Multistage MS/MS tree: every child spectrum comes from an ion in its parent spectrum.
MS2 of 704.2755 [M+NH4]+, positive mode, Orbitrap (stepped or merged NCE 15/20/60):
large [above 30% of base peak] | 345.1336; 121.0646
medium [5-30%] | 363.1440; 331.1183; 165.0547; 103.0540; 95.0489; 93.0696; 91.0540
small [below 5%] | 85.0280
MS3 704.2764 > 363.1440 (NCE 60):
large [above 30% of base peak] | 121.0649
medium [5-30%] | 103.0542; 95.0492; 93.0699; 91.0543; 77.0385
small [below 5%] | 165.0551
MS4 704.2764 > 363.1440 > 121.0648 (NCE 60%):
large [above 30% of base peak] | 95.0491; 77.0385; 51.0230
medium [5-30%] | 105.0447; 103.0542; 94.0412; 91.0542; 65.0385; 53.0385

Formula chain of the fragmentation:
C31H46NO17+ -(C12H23NO10)-> C19H23O7+ -(C11H14O6)-> C8H9O+
What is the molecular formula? C31H42O17. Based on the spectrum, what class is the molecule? Terpene glycosides. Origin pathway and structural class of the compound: Terpenoids; Monoterpenoids. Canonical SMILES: CC=C1C(OC2OC(COC3OC(CO)C(O)C(O)C3O)C(O)C(O)C2O)OC=C(C(=O)OC)C1CC(=O)OCCc1ccc(O)cc1. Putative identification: Excelside b. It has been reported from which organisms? Fraxinus excelsior, Fraxinus angustifolia.
